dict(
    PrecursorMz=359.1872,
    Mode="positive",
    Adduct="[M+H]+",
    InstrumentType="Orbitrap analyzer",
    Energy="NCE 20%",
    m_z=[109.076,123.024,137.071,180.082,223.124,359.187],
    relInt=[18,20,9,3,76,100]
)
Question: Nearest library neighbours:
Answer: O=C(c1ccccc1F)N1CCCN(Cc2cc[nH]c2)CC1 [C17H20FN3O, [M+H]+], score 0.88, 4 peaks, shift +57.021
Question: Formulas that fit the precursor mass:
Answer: C11H27FN6O4S (+0.2 ppm), C19H23FN4O2 (-1.6 ppm), C13H31ClN4O3S (-1.7 ppm), C13H29Cl2FN6 (-4.3 ppm); 32 CHNOPSFCl formulas within 5 ppm
Question: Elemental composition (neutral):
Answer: C19H23FN4O2
Question: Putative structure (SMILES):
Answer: Cc1n[nH]c(C)c1CC(=O)N1CCCN(C(=O)c2ccc(F)cc2)CC1
